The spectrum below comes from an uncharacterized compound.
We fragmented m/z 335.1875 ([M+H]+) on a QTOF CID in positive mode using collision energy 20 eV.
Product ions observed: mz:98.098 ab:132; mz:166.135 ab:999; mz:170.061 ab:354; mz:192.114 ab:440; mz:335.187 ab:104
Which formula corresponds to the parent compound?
C20H22N4O
Which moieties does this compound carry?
amide; benzene ring; piperidine; pyrazole
Translate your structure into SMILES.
O=C(c1ccc(-c2ccccc2)[nH]1)N1CCC(Cn2cccn2)CC1
